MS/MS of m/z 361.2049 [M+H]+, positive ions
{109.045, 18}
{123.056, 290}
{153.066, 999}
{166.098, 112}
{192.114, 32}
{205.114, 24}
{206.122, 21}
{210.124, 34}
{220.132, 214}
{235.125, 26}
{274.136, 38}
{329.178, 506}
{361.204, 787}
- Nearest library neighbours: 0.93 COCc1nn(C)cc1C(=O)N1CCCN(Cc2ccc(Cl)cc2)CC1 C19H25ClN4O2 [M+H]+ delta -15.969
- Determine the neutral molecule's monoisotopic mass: 360.1962
- Candidate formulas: C11H24N10O4 (-1.6 ppm), C21H29ClN2O (+2.2 ppm), C19H25FN4O2 (+4.1 ppm), C19H33FOS2 (+5.4 ppm), C12H30F2N6S2 (+9.7 ppm); 47 CHNOPSFCl formulas within 10 ppm
- Which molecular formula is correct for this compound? C19H25FN4O2
- What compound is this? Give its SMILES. COCc1nn(C)cc1C(=O)N1CCCN(Cc2ccc(F)cc2)CC1
- Name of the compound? 1-[(4-fluorophenyl)methyl]-4-[3-(methoxymethyl)-1-methyl-1H-pyrazole-4-carbonyl]-1,4-diazepane
- Which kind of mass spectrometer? Bruker timsTOF Pro 2
- Energy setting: 20 eV
